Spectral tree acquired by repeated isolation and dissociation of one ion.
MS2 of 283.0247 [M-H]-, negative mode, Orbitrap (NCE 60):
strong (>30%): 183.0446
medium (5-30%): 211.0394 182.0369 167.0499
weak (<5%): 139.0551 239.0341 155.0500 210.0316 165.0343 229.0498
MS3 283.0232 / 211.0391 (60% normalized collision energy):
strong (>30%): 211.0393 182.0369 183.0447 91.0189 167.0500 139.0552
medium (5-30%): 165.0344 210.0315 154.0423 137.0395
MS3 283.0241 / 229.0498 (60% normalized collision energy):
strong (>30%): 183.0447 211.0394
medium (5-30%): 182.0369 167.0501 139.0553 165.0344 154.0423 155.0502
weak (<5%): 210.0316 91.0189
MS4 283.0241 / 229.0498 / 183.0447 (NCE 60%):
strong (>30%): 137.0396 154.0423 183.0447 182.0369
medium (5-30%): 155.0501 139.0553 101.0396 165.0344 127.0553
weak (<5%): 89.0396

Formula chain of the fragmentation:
C15H7O6-, minus C2O3 gives C13H7O3-
1. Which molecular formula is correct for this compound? C15H8O6
2. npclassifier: Polyketides > Polycyclic aromatic polyketides > Anthraquinones and anthrones
3. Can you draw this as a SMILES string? O=C1c2c(O)cccc2C(=O)c2cc(C(=O)O)cc(O)c21
4. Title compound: Rhein
5. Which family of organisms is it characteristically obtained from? Polygonaceae
